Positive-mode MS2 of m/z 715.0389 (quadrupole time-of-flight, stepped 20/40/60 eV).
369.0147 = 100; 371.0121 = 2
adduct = [2M+Na]+
formula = C16H11FN2O2S2
precursor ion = C32H22F2N4NaO4S4+
